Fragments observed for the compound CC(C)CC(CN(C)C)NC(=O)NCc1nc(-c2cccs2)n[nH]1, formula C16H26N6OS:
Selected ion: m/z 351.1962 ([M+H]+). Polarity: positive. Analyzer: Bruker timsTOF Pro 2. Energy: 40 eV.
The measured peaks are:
72.081(3) [C4H10N+] 83.086(19) [C6H11+] 100.112(11) [C6H14N+] 110.006(5) 128.144(100) [C8H18N+] 143.118(4) [C7H15N2O+] 145.170(9) [C8H21N2+] 164.028(38) [C7H6N3S+] 171.150(43) [C9H19N2O+] 181.055(3) [C7H9N4S+] 206.050(3) [C8H8N5S+] 207.034(4) [C8H7N4OS+] 306.139(17) [C14H20N5OS+]
Collision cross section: 185.3
